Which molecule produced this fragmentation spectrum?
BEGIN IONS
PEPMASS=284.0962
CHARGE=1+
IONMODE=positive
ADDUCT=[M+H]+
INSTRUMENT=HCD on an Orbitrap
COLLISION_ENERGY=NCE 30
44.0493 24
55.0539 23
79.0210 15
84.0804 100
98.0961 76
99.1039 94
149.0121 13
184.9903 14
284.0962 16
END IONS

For [M+H]+ the neutral molecule weighs 284.0962 - 1.0073 = 283.0889.
Only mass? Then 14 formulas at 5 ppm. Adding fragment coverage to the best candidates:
C10H18FNO5S -0.2 ppm, 49%
C13H17NO4S +3.9 ppm, 49%
C16H14ClN3 +4.6 ppm, 45%
C11H19F2NOS2 +4.6 ppm, 49%
Equal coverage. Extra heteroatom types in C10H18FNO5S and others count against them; C13H17NO4S stands (+3.9 ppm, RDBE 6).
Product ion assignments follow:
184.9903 C7H5O4S+, loss of C6H13N
84.0804 C5H10N+, loss of C8H8O4S; tetrahydropyridinium (piperidine type)
55.0539 C4H7+, loss of C9H11NO4S
44.0493 C2H6N+, loss of C11H12O4S
Fragment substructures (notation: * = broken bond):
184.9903 *S(=O)(=O)c1ccc(C(=O)O)cc1
84.0804 *C1CCCN(*)C1
In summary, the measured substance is CC1CCCN(S(=O)(=O)c2ccc(C(=O)O)cc2)C1, of composition C13H17NO4S.
